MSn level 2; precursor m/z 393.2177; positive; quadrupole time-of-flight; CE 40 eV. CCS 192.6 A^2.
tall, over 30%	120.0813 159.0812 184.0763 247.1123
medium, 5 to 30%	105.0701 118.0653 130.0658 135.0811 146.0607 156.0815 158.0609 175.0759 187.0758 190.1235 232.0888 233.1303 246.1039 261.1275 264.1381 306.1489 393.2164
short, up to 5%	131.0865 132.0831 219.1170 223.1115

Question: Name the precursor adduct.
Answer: [M+H]+
Question: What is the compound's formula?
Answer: C24H28N2O3
Question: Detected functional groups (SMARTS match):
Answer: amide, tertiary amine, benzene ring, morpholine, furan
Question: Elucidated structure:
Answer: Cc1ccc2c(CC(=O)NCc3ccccc3CN3CCOCC3)coc2c1C
